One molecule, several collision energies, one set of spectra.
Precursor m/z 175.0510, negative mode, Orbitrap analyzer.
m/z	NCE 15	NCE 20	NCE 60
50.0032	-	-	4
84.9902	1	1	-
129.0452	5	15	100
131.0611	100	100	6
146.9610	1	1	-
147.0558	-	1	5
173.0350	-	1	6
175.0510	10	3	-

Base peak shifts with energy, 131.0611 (C8H7N2-) first, then 129.0452 (C8H5N2-) at the top of the ramp.
adduct: [M-H]-
fragments: 131.0611 C8H7N2-; 129.0452 C8H5N2-
formula: C9H8N2O2
smiles: O=C(O)Cc1c[nH]c2cnccc12
